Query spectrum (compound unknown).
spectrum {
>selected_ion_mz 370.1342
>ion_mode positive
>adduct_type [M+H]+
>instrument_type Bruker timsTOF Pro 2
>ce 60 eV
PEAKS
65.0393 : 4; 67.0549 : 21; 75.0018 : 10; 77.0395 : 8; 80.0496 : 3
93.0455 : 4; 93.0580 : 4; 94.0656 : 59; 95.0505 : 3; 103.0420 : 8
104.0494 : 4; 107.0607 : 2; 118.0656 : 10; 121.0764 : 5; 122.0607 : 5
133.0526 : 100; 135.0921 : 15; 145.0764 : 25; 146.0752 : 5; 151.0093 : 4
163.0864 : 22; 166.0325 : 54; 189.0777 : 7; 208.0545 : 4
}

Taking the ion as [M+H]+, the neutral mass is 370.1342 - 1.0073 = 369.1269 Da.
Q: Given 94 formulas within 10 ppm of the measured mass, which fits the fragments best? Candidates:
C15H20FN5O3S -0.4 ppm, 100%
C16H24N3O3PS -1.8 ppm, 100%
C18H19N5O2S +2.6 ppm, 100%
Result: C18H19N5O2S (+2.6 ppm, RDBE 12). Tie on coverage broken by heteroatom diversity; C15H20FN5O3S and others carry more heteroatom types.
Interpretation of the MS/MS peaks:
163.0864 C9H11N2O+, loss of C9H9N3OS
145.0764 C9H9N2+, loss of C9H11N3O2S
135.0921 C8H11N2+, loss of C10H9N3O2S
118.0656 C8H8N+, loss of C10H12N4O2S
103.0420 C7H5N+, loss of C11H15N4O2S
77.0395 C6H5+, loss of C12H15N5O2S; phenyl
67.0549 C5H7+, loss of C13H13N5O2S
Interpreted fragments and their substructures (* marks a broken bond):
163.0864 *C(=O)c1cnc(C)nc1C(C)C
135.0921 *c1cnc(C)nc1C(C)C
77.0395 *c1ccc(*)cc1
Structure: COc1ccc(-c2nsc(NC(=O)c3cnc(C)nc3C(C)C)n2)cc1 (C18H19N5O2S).
